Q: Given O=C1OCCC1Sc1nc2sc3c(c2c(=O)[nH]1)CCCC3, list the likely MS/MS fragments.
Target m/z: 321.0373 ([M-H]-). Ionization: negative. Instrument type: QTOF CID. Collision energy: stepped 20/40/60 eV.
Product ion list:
strong (>30%): 237.017 [C10H9N2OS2-] 321.037 [C14H13N2O3S2-]
medium (5-30%): 215.029 243.060 277.048 [C13H13N2OS2-] 287.051
weak (<5%): 203.029 [C10H7N2OS-] 231.059
